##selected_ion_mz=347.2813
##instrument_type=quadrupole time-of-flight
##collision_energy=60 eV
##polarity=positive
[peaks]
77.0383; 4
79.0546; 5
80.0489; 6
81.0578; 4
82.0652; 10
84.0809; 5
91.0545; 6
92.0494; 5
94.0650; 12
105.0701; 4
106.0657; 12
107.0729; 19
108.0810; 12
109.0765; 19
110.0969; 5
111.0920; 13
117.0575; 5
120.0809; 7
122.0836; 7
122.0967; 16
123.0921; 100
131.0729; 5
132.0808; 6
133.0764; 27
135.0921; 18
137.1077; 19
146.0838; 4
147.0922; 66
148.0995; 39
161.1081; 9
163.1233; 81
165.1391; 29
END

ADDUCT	[M+H]+
PRECURSOR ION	C20H35N4O+
FORMULA	C20H34N4O
GROUPS	amide, tertiary amine, piperidine, pyrrolidine, pyrazole
SMILES	Cc1nn(C)c(C)c1C1CCCN1C1CCN(C(=O)C(C)(C)C)CC1
